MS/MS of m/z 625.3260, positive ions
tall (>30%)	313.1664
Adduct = [2M+H]+
Formula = C17H20N4O2
Instrument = Bruker timsTOF Pro 2
Collision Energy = 20 eV
Ccs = 238.5
